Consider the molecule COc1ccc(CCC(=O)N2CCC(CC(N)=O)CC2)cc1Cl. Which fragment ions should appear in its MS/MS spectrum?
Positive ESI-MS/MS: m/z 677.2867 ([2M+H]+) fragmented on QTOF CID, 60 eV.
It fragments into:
peaks <- data.frame(productMz = c(125.105, 126.093, 143.118, 155.025, 169.043),
  int = c(9, 100, 73, 9, 6),
  ann = c(NA, "C7H12NO+", "C7H15N2O+", NA, "C9H10ClO+"))
